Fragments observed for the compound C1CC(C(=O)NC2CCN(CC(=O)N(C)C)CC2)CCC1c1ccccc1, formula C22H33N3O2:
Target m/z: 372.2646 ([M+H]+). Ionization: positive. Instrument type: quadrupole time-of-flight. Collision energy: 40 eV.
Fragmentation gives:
+++ > 30 % at m/z 70.066,91.055,96.081,113.108,159.117,256.170,299.212.
++ 5–30 % at m/z 81.070,115.087,117.070,169.134,186.161,270.186,372.266.
+ ≤ 5 % at m/z 67.054,105.071,124.077,187.112.
CCS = 205.1
